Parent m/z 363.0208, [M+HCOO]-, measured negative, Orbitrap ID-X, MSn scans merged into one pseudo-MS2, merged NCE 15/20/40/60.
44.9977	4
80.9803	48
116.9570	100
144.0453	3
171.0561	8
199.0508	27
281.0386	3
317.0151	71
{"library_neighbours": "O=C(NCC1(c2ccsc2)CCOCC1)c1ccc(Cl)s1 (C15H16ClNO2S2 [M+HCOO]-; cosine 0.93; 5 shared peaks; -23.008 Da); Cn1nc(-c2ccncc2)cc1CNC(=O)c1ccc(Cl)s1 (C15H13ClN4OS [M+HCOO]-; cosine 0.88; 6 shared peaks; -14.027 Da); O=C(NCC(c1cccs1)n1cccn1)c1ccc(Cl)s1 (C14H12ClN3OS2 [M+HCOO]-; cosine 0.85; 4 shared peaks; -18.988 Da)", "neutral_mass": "318.0230", "formula": "C15H11ClN2O2S", "neutral_losses": "CH2O2 (formic acid from the adduct) to 317.0151", "smiles": "O=C(NCc1cncc(-c2ccoc2)c1)c1ccc(Cl)s1"}
